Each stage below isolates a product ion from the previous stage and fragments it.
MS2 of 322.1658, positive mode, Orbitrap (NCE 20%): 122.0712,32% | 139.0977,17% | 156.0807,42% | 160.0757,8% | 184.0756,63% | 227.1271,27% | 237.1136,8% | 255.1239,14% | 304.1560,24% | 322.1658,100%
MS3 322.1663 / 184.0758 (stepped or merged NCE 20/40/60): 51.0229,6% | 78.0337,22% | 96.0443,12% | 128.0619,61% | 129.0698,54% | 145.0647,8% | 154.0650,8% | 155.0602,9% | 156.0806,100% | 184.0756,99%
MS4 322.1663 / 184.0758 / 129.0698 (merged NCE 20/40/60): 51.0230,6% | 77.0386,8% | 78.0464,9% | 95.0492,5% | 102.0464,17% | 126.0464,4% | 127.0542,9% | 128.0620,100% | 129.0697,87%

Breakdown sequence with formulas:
C18H20N5O+, minus C6H10N4 gives C12H10NO+, minus C2HNO gives C10H9+
How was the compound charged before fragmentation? [M+H]+
Which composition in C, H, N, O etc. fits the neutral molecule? C18H19N5O
Resolved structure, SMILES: O=C(NCCNc1ncccn1)C(c1ccccc1)n1cccc1
